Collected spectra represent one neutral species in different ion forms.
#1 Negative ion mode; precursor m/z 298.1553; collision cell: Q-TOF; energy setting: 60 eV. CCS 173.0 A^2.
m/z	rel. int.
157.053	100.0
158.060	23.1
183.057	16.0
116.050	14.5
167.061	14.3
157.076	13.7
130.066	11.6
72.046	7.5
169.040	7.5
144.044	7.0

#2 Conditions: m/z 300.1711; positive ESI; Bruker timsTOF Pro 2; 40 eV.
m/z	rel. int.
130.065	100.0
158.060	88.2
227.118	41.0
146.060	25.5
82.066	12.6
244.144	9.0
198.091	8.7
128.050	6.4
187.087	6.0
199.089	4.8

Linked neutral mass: 299.1626 from 298.1553 as [M-H]-, 299.1638 from 300.1711 as [M+H]+
1. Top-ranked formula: C17H21N3O2
2. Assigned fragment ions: from the [M+H]+ precursor, 227.118 C14H15N2O+, 158.060 C10H8NO+, 146.060 C9H8NO+, 130.065 C9H8N+, 82.066 C5H8N+
3. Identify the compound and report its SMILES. CCC(=O)NC1CCN(Cc2cc(=O)[nH]c3ccccc23)C1
